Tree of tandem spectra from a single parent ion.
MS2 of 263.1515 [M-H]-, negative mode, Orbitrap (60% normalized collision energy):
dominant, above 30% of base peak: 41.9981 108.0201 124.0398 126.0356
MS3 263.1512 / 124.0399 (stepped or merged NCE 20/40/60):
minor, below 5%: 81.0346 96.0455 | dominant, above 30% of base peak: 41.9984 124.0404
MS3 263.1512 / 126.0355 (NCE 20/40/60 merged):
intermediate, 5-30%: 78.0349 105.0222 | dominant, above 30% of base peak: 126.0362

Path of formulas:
C13H19N4O2-, minus C7H13N3 gives C6H6NO2-
What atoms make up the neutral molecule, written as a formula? C13H20N4O2. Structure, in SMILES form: CC(C)Cn1cc(NC(=O)C2CCNC(=O)C2)cn1.
